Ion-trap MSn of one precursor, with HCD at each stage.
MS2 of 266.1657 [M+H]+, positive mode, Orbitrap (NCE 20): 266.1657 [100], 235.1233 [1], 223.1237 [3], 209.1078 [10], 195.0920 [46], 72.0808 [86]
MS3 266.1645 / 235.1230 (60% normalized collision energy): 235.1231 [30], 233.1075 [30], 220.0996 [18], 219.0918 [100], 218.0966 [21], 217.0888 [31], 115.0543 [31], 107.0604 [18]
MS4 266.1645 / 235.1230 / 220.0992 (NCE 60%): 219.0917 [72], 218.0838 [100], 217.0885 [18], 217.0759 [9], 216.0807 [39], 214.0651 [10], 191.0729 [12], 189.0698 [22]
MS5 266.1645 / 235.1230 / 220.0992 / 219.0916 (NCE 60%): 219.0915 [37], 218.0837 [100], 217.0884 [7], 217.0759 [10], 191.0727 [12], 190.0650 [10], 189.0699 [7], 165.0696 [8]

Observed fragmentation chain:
C17H20N3+, minus CH5N gives C16H15N2+, minus CH3 gives C15H12N2+, minus H gives C15H11N2+
{"formula": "C17H19N3", "name": "mirtazapine", "smiles": "C1C2c3ccccc3Cc3cccnc3N2CCN1C"}
